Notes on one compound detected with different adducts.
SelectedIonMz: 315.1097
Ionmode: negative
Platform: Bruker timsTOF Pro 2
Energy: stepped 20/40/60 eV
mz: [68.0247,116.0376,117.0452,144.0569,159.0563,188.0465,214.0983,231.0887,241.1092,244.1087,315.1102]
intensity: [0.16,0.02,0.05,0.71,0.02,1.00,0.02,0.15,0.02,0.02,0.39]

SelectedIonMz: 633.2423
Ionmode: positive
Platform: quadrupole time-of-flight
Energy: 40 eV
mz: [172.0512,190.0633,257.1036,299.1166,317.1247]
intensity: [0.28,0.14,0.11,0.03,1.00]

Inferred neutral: 316.1170 from 315.1097 as [M-H]-; 316.1175 from 633.2423 as [2M+H]+
{"formula": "C15H16N4O4", "fragments": "from the [2M+H]+ precursor, 317.1247 C15H17N4O4+, 257.1036 C13H13N4O2+, 172.0512 C9H6N3O+", "smiles": "O=C(O)CC1CN(C(=O)c2cccc(-n3cncn3)c2)CCO1"}
